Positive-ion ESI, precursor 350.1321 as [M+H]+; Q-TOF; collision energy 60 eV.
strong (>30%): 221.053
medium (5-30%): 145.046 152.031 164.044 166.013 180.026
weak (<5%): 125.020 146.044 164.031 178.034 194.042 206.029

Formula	C17H17F2N3O3
Smiles	Cn1cc(C(=O)N2CCCC(C(=O)O)C2)c(-c2ccc(F)cc2F)n1
Name	1-[3-(2,4-difluorophenyl)-1-methyl-1H-pyrazole-4-carbonyl]piperidine-3-carboxylic acid
